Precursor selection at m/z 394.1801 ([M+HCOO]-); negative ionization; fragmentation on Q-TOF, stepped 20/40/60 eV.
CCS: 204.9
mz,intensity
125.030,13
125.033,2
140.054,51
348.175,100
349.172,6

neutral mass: 349.1824
precursor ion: C19H28N3O4S-
fragments: 348.175 C18H26N3O2S-, 140.054 C7H10NS-, 125.030 C6H7NS-
neutral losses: CH2O2 (formic acid from the adduct) to 348.175
formula: C18H27N3O2S
rdbe: 7
groups: amide; piperidine; thiazole
smiles: CC(C)(C)c1csc(CNC(=O)C2CCCN(C(=O)C3CC3)C2)n1
